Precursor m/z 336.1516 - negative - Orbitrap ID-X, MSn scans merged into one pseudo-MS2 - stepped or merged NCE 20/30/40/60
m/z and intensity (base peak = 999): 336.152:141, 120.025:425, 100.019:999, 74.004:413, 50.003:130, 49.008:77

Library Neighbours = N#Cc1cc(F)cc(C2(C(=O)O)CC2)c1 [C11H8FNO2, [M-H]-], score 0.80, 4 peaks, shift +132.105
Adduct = [M-H]-
Candidate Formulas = C20H20FN3O (-0.5 ppm), C14H28ClN3O2S (-0.6 ppm), C12H24FN5O3S (+1.4 ppm), C14H25ClF5N (-2.1 ppm), C17H21F2N3O2 (-3.9 ppm); 20 CHNOPSFCl formulas within 5 ppm
Formula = C20H20FN3O
Smiles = N1(c2ccc(NC(=O)c3ccc(C#N)cc3F)cc2)CCCCC1C
Name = 4-cyano-2-fluoro-N-[4-(2-methylpiperidin-1-yl)phenyl]benzamide
